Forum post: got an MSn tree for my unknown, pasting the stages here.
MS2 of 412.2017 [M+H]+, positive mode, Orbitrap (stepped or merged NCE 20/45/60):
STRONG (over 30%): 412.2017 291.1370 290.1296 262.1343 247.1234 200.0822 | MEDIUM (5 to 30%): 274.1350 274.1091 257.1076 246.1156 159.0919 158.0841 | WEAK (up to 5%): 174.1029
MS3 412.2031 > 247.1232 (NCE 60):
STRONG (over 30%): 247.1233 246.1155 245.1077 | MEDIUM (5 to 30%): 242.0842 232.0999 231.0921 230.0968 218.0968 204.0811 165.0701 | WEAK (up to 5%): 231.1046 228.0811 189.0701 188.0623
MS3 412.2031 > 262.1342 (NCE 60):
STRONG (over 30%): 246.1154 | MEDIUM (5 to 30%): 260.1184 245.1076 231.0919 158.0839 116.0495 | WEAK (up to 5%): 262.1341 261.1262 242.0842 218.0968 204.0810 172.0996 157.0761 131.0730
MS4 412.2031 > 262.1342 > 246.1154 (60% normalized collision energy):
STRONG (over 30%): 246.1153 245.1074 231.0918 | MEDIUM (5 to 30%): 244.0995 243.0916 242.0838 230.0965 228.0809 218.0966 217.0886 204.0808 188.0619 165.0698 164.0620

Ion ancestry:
C26H26N3O2+ -(C9H11NO2)-> C17H15N2+
C26H26N3O2+ -(C9H10O2)-> C17H16N3+ -(H2N)-> C17H14N2+
FORMULA	C26H25N3O2
CLASS	Aminoquinolines and derivatives
SMILES	CCc1ccc(OCc2ccccc2C(=O)Nc2ccc3nc(C)cc(N)c3c2)cc1
